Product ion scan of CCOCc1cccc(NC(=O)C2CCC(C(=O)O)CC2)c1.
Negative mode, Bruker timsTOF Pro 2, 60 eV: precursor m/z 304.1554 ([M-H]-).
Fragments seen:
> 30 % | 103.042 / 106.067 / 150.092
5–30 % | 143.144 / 234.133 / 248.090
CCS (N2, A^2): 202.0
